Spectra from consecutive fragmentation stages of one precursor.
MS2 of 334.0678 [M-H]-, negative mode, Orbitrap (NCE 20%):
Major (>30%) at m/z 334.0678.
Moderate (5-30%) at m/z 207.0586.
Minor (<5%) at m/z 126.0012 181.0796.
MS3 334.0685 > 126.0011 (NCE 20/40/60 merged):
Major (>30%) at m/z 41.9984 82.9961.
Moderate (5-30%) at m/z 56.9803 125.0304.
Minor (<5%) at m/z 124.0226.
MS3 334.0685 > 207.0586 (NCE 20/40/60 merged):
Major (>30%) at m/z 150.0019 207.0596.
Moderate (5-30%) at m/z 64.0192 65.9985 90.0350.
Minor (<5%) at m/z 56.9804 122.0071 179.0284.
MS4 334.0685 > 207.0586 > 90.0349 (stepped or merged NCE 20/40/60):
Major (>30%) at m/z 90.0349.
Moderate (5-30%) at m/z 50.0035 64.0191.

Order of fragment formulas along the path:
C15H16N3O2S2- -(C10H12N2OS)-> C5H4NOS-
C15H16N3O2S2- -(C5H5NOS)-> C10H11N2OS-
Molecular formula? C15H17N3O2S2. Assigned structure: CCN1CCc2c(sc(NC(=O)c3cccs3)c2C(N)=O)C1.
